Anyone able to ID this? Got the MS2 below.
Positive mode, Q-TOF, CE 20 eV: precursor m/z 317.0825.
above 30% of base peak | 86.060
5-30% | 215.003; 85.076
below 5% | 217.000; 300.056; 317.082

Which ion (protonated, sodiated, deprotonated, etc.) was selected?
[M+H]+
Give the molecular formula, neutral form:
C14H18Cl2N2O2
Name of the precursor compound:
4-[4-(3,4-dichlorophenyl)butanamido]butanamide
Enter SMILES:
NC(=O)CCCNC(=O)CCCc1ccc(Cl)c(Cl)c1
